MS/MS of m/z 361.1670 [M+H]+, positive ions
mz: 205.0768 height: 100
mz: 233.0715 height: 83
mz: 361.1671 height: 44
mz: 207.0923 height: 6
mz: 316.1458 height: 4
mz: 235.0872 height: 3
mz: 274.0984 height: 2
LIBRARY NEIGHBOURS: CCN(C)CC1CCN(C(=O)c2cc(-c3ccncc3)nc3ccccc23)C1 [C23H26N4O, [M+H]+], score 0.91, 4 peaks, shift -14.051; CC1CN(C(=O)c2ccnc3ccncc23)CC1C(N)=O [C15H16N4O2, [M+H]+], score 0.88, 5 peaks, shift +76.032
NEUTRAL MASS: 360.1586
FORMULA: C21H20N4O2
FRAGMENTS: 233.0715 C15H9N2O+; 207.0923 C14H11N2+; 205.0768 C14H9N2+
SMILES: NC(=O)C1CCN(C(=O)c2cc(-c3ccncc3)nc3ccccc23)CC1
NAME: 1-[2-(pyridin-4-yl)quinoline-4-carbonyl]piperidine-4-carboxamide
INSTRUMENT: Bruker timsTOF Pro 2
COLLISION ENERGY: 40 eV
CCS: 190.8
